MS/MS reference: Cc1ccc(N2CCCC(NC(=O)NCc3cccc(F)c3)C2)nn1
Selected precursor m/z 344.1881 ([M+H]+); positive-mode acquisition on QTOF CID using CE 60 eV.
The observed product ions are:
strong (>30%): 148.0873 176.1186
medium (5-30%): 122.0719 134.0717 95.0610 109.0453 121.0764 219.1240
